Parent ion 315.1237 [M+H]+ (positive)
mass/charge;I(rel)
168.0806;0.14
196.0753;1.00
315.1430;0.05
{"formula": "C19H14N4O", "smiles": "O=C(N(c1ccccc1)c1ccccc1)n1nnc2ccccc21", "instrument": "Orbitrap ID-X", "collision_energy": "20% (normalized)"}
